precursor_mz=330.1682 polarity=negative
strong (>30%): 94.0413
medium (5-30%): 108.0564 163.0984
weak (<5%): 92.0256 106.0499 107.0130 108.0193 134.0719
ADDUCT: [M-H]-
FORMULA: C15H21N7O2
SMILES: COCCn1cc(NC(=O)N2CCN(c3ncccn3)CC2)cn1
INSTRUMENT: Bruker timsTOF Pro 2
COLLISION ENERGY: 60 eV
CCS: 190.5
